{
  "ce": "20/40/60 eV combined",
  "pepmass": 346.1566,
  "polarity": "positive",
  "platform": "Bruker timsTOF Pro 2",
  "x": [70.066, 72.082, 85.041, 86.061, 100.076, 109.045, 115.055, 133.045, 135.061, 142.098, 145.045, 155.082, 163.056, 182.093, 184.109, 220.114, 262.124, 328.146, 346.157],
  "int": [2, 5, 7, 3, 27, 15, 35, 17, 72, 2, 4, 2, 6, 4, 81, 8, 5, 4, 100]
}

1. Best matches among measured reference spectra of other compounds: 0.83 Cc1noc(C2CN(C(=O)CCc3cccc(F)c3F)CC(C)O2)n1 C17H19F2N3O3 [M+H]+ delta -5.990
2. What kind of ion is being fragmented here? [M+H]+
3. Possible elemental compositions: C18H20FN3O3 (+1.3 ppm), C15H25Cl2N5 (+1.8 ppm), C15H27ClF3NS (-3.4 ppm), C12H22F3N3O5 (-5.3 ppm); 59 CHNOPSFCl formulas within 10 ppm
4. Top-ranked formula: C18H20FN3O3
5. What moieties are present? amide, benzene ring, morpholine, aryl fluoride
6. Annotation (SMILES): Cc1nnc(C2CN(C(=O)CC=Cc3ccc(F)cc3)CC(C)O2)o1
